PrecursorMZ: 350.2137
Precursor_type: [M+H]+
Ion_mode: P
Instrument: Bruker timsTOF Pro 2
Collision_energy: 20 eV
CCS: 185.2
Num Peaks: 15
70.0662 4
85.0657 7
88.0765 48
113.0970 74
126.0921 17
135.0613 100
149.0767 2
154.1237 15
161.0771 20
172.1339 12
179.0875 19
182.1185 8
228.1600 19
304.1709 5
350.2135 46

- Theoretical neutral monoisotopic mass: 349.2053
- Suggest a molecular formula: C20H28FNO3
- Resolved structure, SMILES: CCOC1(C(=O)N(C)C2CCOC(c3ccc(F)cc3)C2)CCCC1
